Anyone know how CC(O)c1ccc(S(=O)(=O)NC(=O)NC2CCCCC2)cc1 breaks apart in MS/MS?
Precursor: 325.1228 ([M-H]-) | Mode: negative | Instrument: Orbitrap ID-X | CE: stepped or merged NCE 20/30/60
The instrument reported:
#mass	Relative
78.9732	21
79.9808	54
118.0660	731
200.0383	999
325.1214	497
